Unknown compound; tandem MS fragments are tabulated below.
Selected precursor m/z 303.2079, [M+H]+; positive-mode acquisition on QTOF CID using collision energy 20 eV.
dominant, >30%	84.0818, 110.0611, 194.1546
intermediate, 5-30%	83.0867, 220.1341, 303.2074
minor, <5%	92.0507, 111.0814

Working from [M+H]+: M = 303.2079 - 1.0073 = 302.2006 Da.
With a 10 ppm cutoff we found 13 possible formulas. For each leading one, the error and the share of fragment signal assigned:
C15H27FN2O3 +0.2 ppm, 98%
C18H26N2O2 +4.0 ppm, 100%
C15H30N2O2S -7.2 ppm, 97%
C11H23FN8O +9.1 ppm, 100%
Coverage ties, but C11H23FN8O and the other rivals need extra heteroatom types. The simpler C18H26N2O2 is right (+4.0 ppm; RDBE 7).
Assign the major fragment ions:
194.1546 C12H20NO+, loss of C6H7NO
110.0611 C6H8NO+, loss of C12H19NO
84.0818 C5H10N+, loss of C13H17NO2; tetrahydropyridinium (piperidine type)
83.0867 C6H11+, loss of C12H16N2O2
For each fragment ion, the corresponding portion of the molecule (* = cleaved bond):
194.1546 *C1CCN(C(=O)C(C)C2CCC2)CC1
110.0611 *Oc1cc(C)ccn1
84.0818 *C1CCN(*)CC1
83.0867 *C(C)C1CCC1
Identification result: 2-cyclobutyl-1-{4-[(4-methylpyridin-2-yl)oxy]piperidin-1-yl}propan-1-one (C18H26N2O2) with SMILES Cc1ccnc(OC2CCN(C(=O)C(C)C3CCC3)CC2)c1.
